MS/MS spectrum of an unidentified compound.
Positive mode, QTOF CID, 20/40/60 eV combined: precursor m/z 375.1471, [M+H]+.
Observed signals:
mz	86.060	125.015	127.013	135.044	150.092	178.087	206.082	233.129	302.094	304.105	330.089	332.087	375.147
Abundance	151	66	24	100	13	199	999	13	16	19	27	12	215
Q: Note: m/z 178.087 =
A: C10H12NO2+
Q: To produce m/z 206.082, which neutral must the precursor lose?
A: C9H12ClN
Q: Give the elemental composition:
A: C20H23ClN2O3
Q: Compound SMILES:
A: CCN(Cc1ccccc1Cl)C(=O)c1ccccc1OCC(=O)N(C)C
Q: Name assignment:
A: N-[(2-chlorophenyl)methyl]-2-[(dimethylcarbamoyl)methoxy]-N-ethylbenzamide
